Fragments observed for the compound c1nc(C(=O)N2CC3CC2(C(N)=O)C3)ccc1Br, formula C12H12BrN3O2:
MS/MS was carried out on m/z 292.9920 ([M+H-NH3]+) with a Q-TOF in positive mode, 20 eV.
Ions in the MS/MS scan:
**Dominant (> 30 %)** 292.9920; 264.9978; 183.9396
**Intermediate (5–30 %)** 185.0723; 155.0708
